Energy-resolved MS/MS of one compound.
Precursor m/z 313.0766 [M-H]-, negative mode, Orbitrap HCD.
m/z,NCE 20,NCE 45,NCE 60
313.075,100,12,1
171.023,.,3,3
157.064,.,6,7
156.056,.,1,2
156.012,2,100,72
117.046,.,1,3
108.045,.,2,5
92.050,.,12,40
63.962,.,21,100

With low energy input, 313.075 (C15H13N4O2S-) is the prominent product ion; with high energy input, 63.962 (O2S-) is.
{"fragments": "92.050 C6H6N-; 63.962 O2S-", "formula": "C15H14N4O2S", "smiles": "Nc1ccc(S(=O)(=O)Nc2ccnn2-c2ccccc2)cc1", "name": "sulfaphenazole"}
